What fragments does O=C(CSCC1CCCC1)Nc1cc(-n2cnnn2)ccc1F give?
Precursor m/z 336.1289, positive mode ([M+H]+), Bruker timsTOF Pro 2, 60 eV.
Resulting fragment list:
77.039:7 78.034:24 79.055:28 81.070:42 83.029:11 98.040:41 105.045:100 108.025:21 110.040:22 122.041:13 123.036:5 125.051:42 132.056:72 135.036:33 137.051:8 142.040:6 151.053:29 152.062:64 162.046:9 164.063:6
